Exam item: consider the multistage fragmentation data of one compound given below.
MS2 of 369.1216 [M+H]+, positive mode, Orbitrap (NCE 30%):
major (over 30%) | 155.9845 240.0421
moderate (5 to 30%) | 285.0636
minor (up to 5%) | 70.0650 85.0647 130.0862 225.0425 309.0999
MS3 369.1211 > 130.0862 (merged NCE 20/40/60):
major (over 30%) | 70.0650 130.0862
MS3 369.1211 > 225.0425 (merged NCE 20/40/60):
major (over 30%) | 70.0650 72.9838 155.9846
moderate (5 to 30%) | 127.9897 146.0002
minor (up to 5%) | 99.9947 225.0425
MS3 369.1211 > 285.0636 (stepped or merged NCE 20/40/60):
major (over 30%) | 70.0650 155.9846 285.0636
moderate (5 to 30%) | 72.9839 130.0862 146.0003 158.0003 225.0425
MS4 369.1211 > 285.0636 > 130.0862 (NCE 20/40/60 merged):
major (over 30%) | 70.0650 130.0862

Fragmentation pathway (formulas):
C17H22ClN2O5+ -(C11H10ClNO3)-> C6H12NO2+
C17H22ClN2O5+ -(C7H12O3)-> C10H10ClN2O2+
C17H22ClN2O5+ -(C5H8O)-> C12H14ClN2O4+ -(C6H2ClNO2)-> C6H12NO2+
What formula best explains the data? C17H21ClN2O5. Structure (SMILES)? COC(=O)C1CCCN1C(=O)c1cnc(OC2CCOCC2)c(Cl)c1.
